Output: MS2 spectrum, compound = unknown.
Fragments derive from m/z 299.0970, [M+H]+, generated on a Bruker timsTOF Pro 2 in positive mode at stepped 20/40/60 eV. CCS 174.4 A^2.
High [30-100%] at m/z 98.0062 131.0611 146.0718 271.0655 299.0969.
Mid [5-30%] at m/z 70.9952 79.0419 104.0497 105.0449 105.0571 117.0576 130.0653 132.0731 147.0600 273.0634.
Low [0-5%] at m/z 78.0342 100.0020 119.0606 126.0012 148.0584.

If [M+H]+ is correct, the neutral compound is 299.0970 - 1.0073 = 298.0897 Da.
Mass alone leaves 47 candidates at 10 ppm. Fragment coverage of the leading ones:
C12H15FN4O2S -0.8 ppm, 67%
C7H16ClFN8S +2.0 ppm, 66%
C15H14N4OS +3.0 ppm, 87%
C8H11FN10S +8.2 ppm, 65%
Going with C15H14N4OS here - most fragments fit it, +3.0 ppm off, RDBE 11.
Subformula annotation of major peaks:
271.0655 C13H11N4OS+, loss of ethylene (C2H4)
146.0718 C8H8N3+, loss of C7H7NOS
117.0576 C8H7N+, loss of C7H8N3OS
105.0571 C7H7N+, loss of C8H8N3OS
105.0449 C6H5N2+, loss of C9H10N2OS
104.0497 C7H6N+, loss of C8H9N3OS
98.0062 C4H4NS+, loss of C11H11N3O
Possible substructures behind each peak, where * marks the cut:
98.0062 *Cc1cscn1
The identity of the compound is c1cc(C2(c3noc(Cc4cscn4)n3)CCC2)ccn1, formula C15H14N4OS.
